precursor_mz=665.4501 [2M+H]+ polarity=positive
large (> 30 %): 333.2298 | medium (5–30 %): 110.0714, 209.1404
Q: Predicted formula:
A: C18H28N4O2
Q: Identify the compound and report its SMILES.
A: COC1CC(c2nnc3n2CCC3)N(C(=O)C2CCCCCC2)C1
Q: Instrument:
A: Bruker timsTOF Pro 2
Q: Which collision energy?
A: stepped 20/40/60 eV
Q: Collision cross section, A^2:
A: 261.5
